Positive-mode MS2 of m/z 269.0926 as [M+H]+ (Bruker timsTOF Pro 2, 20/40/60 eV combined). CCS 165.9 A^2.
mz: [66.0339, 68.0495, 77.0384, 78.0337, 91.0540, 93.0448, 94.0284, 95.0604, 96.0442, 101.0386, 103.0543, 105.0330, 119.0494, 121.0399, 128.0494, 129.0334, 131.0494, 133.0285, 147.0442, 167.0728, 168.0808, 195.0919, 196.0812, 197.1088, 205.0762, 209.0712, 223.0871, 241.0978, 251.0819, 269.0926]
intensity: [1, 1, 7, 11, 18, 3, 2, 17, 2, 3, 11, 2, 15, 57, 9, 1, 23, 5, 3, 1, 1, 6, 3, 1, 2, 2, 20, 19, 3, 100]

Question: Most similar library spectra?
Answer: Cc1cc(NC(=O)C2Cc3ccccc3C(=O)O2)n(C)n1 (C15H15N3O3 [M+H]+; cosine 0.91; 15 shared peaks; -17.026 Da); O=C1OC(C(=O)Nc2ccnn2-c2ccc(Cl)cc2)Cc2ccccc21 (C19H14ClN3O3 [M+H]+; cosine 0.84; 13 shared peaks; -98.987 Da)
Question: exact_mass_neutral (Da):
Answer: 268.0848
Question: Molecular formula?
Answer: C15H12N2O3
Question: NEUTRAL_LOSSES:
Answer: CO (carbon monoxide) to 241.0978, CH2O2 (formic acid (or H2O + CO)) to 223.0871
Question: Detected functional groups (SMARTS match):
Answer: lactone; amide; benzene ring; pyridine
Question: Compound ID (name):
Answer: 1-oxo-N-(pyridin-3-yl)-3,4-dihydro-1H-2-benzopyran-3-carboxamide
Question: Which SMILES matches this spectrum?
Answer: O=C1OC(C(=O)Nc2cccnc2)Cc2ccccc21
